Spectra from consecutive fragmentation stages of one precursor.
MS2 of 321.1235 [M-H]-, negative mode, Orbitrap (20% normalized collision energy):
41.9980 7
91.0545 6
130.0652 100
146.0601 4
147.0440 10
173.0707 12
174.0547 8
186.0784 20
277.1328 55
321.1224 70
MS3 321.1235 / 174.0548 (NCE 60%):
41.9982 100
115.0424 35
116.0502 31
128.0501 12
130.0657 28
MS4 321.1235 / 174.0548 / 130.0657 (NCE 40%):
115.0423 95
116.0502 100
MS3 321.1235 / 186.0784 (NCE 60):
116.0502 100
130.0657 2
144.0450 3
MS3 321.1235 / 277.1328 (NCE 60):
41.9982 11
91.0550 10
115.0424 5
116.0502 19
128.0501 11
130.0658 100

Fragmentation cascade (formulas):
C19H17N2O3-, minus C9H9NO gives C10H8NO2-, minus CO2 gives C9H8N-
C19H17N2O3-, minus C8H7O2 gives C11H10N2O-
C19H17N2O3-, minus CO2 gives C18H17N2O-
{"formula": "C19H18N2O3", "smiles": "Cn1c(C(=O)NC(Cc2ccccc2)C(=O)O)cc2ccccc21", "name": "EiM08-36801"}
